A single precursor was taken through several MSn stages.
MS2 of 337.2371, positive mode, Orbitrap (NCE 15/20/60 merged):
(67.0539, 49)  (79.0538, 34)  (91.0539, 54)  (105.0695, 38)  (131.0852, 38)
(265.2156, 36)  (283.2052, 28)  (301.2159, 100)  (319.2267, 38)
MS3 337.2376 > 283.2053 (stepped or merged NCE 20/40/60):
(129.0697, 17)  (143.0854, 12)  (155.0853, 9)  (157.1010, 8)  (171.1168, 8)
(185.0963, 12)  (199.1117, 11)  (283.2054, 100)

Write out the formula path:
C20H33O4+ -(H6O3)-> C20H27O+
1. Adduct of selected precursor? [M+H-H2O]+
2. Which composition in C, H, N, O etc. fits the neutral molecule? C20H34O5
3. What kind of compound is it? Fatty Acyls / Eicosanoids
4. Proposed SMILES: C(=CC(O)CCCCC)C1C(O)CC(O)C1CC=CCCCC(=O)O
5. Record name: (Z)-7-[(1R,3R,5S)-3,5-dihydroxy-2-[(E,3S)-3-hydroxyoct-1-enyl]cyclopentyl]hept-5-enoic acid
